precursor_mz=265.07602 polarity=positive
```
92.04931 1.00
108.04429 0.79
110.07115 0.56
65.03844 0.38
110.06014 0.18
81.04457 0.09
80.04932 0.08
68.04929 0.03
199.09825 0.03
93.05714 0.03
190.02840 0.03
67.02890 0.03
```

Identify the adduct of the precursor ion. [M+H]+. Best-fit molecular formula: C11H12N4O2S. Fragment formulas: 110.07115 C5H8N3+, 92.04931 C6H6N+, 81.04457 C4H5N2+. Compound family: Benzenesulfonamides. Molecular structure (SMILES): Cc1ccnc(NS(=O)(=O)c2ccc(N)cc2)n1. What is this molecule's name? sulfamerazine. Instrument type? Orbitrap ID-X. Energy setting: NCE 60%.
